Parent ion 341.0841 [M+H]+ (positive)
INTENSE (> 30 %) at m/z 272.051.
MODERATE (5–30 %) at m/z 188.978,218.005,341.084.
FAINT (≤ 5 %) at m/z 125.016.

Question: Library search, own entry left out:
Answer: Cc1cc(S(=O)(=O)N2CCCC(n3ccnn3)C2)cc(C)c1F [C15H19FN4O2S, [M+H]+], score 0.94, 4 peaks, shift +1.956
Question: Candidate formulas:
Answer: C10H20Cl2F2N2O4 (0.0 ppm), C7H16F4N6OS2 (+1.5 ppm), C14H17ClN4O2S (+2.2 ppm), C14H19F3O2S2 (-3.0 ppm), C12H16F3N2O4P (-9.3 ppm); 106 CHNOPSFCl formulas within 10 ppm
Question: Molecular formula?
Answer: C14H17ClN4O2S
Question: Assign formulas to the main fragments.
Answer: 272.051 C12H15ClNO2S+; 218.005 C8H9ClNO2S+; 188.978 C7H6ClO2S+
Question: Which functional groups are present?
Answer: sulfonamide; benzene ring; piperidine; aryl chloride
Question: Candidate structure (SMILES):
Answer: Cc1cccc(Cl)c1S(=O)(=O)N1CCCC(n2ccnn2)C1
Question: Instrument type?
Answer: Bruker timsTOF Pro 2
Question: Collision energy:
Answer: 20 eV
Question: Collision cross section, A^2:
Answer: 171.3
